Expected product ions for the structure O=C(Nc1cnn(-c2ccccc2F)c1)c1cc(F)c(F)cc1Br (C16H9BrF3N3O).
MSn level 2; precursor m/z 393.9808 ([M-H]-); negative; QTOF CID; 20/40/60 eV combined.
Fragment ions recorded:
S >30%:
78.9192 [Br-]; 393.9813 [C16H8BrF3N3O-]
M 5-30%:
175.0313; 190.9315 [C6H2BrF2-]; 202.0431 [C10H5FN3O-]
Ion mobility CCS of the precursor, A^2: 178.5
